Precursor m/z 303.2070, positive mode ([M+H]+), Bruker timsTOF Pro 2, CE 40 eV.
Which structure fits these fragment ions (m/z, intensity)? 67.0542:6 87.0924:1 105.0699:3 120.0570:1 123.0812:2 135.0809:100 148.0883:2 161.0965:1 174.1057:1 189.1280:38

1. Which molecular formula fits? C18H26N2O2
2. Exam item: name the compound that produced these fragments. 1-[1-(3-methoxy-4-methylphenyl)cyclopentanecarbonyl]pyrrolidin-3-amine
3. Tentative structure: COc1cc(C2(C(=O)N3CCC(N)C3)CCCC2)ccc1C
